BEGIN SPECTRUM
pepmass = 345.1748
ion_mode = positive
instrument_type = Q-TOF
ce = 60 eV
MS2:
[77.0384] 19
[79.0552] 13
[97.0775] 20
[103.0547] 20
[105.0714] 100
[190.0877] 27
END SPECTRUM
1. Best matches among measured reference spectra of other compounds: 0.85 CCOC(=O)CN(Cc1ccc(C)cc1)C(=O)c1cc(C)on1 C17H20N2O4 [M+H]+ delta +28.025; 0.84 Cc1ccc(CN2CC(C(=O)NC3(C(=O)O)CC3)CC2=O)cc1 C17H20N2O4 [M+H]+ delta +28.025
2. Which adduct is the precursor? [M+H]+
3. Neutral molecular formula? C18H24N4OS
4. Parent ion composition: C18H25N4OS+
5. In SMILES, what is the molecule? N(C(=O)CN1CCCN(Cc2ccccc2C)CC1)c1nccs1
